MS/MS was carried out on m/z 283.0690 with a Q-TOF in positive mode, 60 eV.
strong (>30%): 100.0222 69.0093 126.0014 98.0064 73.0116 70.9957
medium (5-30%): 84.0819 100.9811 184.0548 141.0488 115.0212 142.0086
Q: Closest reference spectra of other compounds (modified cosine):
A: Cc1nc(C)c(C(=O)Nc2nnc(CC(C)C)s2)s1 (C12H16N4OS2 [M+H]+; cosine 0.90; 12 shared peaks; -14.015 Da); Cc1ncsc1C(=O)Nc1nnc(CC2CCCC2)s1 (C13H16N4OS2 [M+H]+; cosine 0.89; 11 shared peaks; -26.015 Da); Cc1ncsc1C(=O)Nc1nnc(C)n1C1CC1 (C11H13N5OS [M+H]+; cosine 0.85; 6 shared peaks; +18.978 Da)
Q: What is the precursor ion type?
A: [M+H]+
Q: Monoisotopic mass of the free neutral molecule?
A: 282.0609
Q: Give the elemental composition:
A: C11H14N4OS2
Q: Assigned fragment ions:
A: 184.0548 C7H10N3OS+; 141.0488 C6H9N2S+; 126.0014 C5H4NOS+; 100.0222 C4H6NS+; 98.0064 C4H4NS+
Q: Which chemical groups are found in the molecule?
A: amide, thiazole
Q: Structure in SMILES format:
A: Cc1ncsc1C(=O)Nc1nnc(CC(C)C)s1
